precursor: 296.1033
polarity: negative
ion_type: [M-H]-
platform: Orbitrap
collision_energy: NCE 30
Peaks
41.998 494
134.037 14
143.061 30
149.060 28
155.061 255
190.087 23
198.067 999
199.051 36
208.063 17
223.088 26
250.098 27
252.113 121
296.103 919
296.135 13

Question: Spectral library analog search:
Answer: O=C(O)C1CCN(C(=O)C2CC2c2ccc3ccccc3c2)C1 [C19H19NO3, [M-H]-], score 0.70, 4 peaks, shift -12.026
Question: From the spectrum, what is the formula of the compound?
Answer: C16H15N3O3
Question: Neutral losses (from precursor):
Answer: CO2 (carbon dioxide) to 252.113
Question: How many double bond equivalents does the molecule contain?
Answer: 11
Question: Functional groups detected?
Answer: carboxylic acid, amide, pyridine
Question: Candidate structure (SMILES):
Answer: c1ccnc(-c2ccc(C(=O)NCC3(C(=O)O)CC3)cn2)c1
